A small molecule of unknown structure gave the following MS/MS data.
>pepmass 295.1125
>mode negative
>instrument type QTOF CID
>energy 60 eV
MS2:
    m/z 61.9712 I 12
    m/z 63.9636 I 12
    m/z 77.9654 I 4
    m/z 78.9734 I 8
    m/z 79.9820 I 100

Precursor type [M-H]-; M(neutral) = 295.1125 + 1.0073 = 296.1198 Da.
Tolerance 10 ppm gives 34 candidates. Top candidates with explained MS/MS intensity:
C14H20N2O3S +1.1 ppm, 100%
C11H21FN2O4S -2.8 ppm, 100%
C12H25O4PS -4.5 ppm, 83%
C8H21N6O2PS +4.5 ppm, 100%
C10H19F2N4O2P -5.4 ppm, 88%
Tie-break: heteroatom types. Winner C14H20N2O3S (+1.1 ppm, RDBE 6); runner-up C11H21FN2O4S needs more element kinds.
Reading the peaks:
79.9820 H2NO2S-, loss of C14H17NO
78.9734 HNO2S-, loss of C14H18NO
77.9654 NO2S-, loss of C14H19NO
63.9636 O2S-, loss of C14H19N2O
61.9712 NOS-, loss of C14H19NO2
Substructure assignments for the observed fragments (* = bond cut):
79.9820 *S(N)(=O)=O
78.9734 *S(N)(=O)=O
77.9654 *S(N)(=O)=O
Our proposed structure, Cc1cc(C)c(S(N)(=O)=O)cc1C(=O)NCC1CCC1, matches the formula C14H20N2O3S.
